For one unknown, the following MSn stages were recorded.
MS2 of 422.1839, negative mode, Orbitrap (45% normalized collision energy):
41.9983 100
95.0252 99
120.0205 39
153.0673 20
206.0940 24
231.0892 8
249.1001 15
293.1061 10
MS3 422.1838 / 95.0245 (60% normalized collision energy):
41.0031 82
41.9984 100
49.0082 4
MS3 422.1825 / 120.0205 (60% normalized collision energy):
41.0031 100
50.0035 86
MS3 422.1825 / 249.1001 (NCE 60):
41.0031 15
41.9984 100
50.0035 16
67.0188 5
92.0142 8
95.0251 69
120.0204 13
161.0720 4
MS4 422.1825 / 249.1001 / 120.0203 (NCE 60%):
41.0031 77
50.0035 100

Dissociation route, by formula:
C22H24N5O4-, minus C18H21N3O3 gives C4H3N2O-
C22H24N5O4-, minus C17H22N2O3 gives C5H2N3O-
C22H24N5O4-, minus C11H11NO gives C11H13N4O3-, minus C6H11NO2 gives C5H2N3O-
Name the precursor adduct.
[M-H]-
Which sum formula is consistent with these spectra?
C22H25N5O4
Annotated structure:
CC(=O)N1CCC(NC(=O)C2CCCCN2C(=O)c2ccc(=O)[nH]n2)c2ccccc21
